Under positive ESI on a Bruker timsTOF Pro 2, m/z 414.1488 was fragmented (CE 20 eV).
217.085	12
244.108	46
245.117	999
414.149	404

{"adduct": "[M+H]+", "neutral_mass": "413.1409", "formula": "C21H23N3O4S", "precursor_ion": "C21H24N3O4S+", "smiles": "c1(-c2noc(C3(S(=O)(=O)c4cc(C)ccc4C)CCCC3)n2)ccnc(OC)c1"}
